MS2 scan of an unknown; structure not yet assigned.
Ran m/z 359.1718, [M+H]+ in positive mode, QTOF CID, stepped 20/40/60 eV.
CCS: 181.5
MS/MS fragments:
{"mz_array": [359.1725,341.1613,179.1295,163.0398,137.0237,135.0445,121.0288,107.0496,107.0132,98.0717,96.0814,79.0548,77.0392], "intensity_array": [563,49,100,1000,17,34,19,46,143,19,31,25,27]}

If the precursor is [M+H]+, then M = 359.1718 - 1.0073 = 358.1645 Da.
10 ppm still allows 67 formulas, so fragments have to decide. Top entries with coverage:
C11H22N10O2S -0.7 ppm, 100%
C18H22N4O4 +1.2 ppm, 100%
C15H23FN4O5 -2.0 ppm, 100%
C16H27N2O5P -3.4 ppm, 100%
Equal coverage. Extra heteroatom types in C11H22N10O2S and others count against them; C18H22N4O4 stands (+1.2 ppm, RDBE 10).
Which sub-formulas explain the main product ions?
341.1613 C18H21N4O3+, loss of water (H2O)
179.1295 C9H15N4+, loss of C9H8O4
163.0398 C9H7O3+, loss of C9H16N4O
107.0496 C7H7O+, loss of C11H16N4O3
107.0132 C6H3O2+, loss of C12H20N4O2
Bond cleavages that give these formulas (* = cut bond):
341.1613 *C1(Cc2nncn2C)CCCN(C(=O)c2cccc3c2OCCO3)C1
179.1295 *N1CCCC(*)(Cc2nncn2C)C1
163.0398 *C(=O)c1cccc2c1OCCO2
All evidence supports C18H22N4O4 with the connectivity Cn1cnnc1CC1(O)CCCN(C(=O)c2cccc3c2OCCO3)C1.
